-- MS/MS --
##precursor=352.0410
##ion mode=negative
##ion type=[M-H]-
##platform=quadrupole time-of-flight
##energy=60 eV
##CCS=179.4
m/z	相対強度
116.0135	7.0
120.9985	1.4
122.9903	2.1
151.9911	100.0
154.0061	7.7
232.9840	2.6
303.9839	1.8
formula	C16H16ClNO4S
name	methyl 2-(3-chloro-4-methoxyphenyl)-2-[2-(thiophen-3-yl)acetamido]acetate
smiles	COC(=O)C(NC(=O)Cc1ccsc1)c1ccc(OC)c(Cl)c1
